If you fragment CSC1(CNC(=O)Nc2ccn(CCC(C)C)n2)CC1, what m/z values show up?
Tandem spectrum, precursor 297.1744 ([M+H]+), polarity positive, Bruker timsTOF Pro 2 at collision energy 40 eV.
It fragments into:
mz: 65.0393, int: 2; mz: 67.0549, int: 6; mz: 70.0656, int: 6 = C4H8N+; mz: 73.0112, int: 46 = C3H5S+; mz: 82.0404, int: 3 = C3H4N3+; mz: 84.0563, int: 43 = C3H6N3+; mz: 94.0408, int: 2 = C4H4N3+; mz: 99.0271, int: 5 = C5H7S+; mz: 101.0425, int: 63 = C5H9S+; mz: 110.0354, int: 100 = C4H4N3O+; mz: 118.0693, int: 3 = C5H12NS+; mz: 136.0873, int: 10 = C7H10N3+; mz: 154.1344, int: 39 = C8H16N3+; mz: 179.0930, int: 12 = C8H11N4O+; mz: 180.1133, int: 55 = C9H14N3O+
